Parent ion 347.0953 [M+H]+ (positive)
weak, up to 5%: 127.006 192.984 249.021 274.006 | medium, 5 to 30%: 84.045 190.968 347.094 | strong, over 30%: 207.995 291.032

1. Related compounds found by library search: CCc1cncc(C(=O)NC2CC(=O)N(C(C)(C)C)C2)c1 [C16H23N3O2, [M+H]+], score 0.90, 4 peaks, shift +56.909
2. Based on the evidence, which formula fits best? C13H19ClN4O3S
3. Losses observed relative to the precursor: C4H8 (butene) to 291.032
4. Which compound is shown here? 2-amino-N-(1-tert-butyl-5-oxopyrrolidin-3-yl)-5-chloropyridine-3-sulfonamide
5. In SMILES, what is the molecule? CC(C)(C)N1CC(NS(=O)(=O)c2cc(Cl)cnc2N)CC1=O
6. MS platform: Bruker timsTOF Pro 2
7. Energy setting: 20 eV
8. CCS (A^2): 173.5
